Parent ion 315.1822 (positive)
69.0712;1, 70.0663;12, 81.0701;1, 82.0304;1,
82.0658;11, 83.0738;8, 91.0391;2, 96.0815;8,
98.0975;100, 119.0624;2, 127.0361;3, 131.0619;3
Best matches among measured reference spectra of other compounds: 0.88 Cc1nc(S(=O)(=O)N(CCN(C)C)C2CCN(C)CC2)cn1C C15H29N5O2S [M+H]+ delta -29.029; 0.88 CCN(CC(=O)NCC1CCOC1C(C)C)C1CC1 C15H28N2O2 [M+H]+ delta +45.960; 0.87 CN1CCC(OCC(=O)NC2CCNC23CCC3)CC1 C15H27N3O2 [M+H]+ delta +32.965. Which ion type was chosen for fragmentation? [M+H]+. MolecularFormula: C17H22N4O2. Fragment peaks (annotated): 131.0619 C8H7N2+; 98.0975 C6H12N+; 96.0815 C6H10N+; 83.0738 C5H9N+; 82.0658 C5H8N+; 70.0663 C4H8N+. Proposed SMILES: Cc1cc(C(=O)Nc2ccccc2NC2CCN(C)CC2)on1. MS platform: Bruker timsTOF Pro 2. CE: 60 eV. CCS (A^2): 174.5.
